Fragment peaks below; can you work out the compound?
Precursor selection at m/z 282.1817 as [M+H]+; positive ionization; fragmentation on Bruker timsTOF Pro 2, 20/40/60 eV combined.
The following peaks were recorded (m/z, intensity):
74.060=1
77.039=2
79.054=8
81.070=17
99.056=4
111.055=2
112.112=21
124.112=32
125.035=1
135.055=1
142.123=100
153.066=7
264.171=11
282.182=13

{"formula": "C14H23N3O3", "smiles": "Cc1cc(NC(=O)CCN(C)CC2(O)CCCC2)no1", "name": "3-{[(1-hydroxycyclopentyl)methyl](methyl)amino}-N-(5-methyl-1,2-oxazol-3-yl)propanamide"}
